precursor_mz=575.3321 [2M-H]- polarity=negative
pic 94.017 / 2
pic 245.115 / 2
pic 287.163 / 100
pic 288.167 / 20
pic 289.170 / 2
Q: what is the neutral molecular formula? C14H20N6O
Functional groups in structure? amide; piperidine; pyrazole
Propose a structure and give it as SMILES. C1CC(c2nncn2C(C)C)CCN1C(=O)c1cn[nH]c1
Which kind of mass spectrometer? Bruker timsTOF Pro 2
Which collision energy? stepped 20/40/60 eV
